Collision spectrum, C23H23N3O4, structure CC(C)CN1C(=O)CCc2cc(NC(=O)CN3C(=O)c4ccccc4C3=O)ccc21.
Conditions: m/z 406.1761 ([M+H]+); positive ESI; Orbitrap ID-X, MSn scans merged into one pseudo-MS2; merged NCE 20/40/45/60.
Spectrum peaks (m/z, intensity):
51.023 (20), 57.070 (3), 65.038 (5), 77.038 (36), 95.049 (19), 104.026 (6), 104.049 (3), 105.033 (22), 105.045 (6), 121.076 (8), 130.029 (4), 133.028 (28), 149.023 (7), 160.039 (100), 163.087 (24), 175.087 (7), 219.149 (14), 350.113 (7), 406.175 (61)
